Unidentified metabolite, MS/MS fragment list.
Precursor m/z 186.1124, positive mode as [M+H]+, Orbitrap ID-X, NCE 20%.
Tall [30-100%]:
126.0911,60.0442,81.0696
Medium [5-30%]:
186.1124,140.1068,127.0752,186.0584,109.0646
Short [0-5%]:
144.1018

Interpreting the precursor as [M+H]+ gives M = 186.1124 - 1.0073, i.e. 185.1051 Da.
Just C9H15NO3 matches inside 5 ppm; mass error -0.4 ppm, RDBE 3.
Taking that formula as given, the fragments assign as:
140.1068 C8H14NO+, loss of formic acid (or H2O + CO) (CH2O2)
127.0752 C7H11O2+, loss of C2H5NO
126.0911 C7H12NO+, loss of C2H4O2
81.0696 C6H9+, loss of C3H7NO3
60.0442 C2H6NO+, loss of C7H10O2
Fragment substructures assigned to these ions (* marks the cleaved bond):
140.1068 *C1CCC(NC(C)=O)CC1
127.0752 *C1CCC(C(=O)O)CC1
81.0696 *C1CCC(*)CC1
60.0442 *NC(C)=O
Annotation: CC(=O)NC1CCC(C(=O)O)CC1, C9H15NO3
